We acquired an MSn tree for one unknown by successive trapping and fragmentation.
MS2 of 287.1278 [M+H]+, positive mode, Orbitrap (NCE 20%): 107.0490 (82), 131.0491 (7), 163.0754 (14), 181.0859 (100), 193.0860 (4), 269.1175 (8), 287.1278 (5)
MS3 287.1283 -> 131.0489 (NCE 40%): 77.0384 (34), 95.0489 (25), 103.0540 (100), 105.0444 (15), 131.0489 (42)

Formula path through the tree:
C17H19O4+ -(C8H12O3)-> C9H7O+
Q: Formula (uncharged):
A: C17H18O4
Q: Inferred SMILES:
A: COc1cccc(OC)c1C(=O)CCc1ccc(O)cc1
